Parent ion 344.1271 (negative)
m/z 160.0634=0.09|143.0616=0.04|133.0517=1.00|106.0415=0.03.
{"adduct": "[M-H]-", "formula": "C18H15N7O", "precursor_ion": "C18H14N7O-", "fragments": "160.0634 C7H6N5-; 106.0415 C5H4N3-", "groups": "urea, benzene ring, pyridine", "smiles": "O=C(NCc1ccnc2ccccc12)Nc1cccnc1-n1cncn1", "instrument": "Bruker timsTOF Pro 2", "collision_energy": "40 eV", "ccs": "193.6"}
